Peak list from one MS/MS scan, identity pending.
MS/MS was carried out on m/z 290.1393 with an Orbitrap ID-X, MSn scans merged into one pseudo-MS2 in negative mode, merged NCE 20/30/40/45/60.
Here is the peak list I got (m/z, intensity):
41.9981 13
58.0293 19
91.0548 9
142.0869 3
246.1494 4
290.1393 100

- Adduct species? [M-H]-
- Best-fit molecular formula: C16H21NO4
- Output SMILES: N(CCc1cccc(C(=O)O)c1)C(=O)CC1CCCCO1
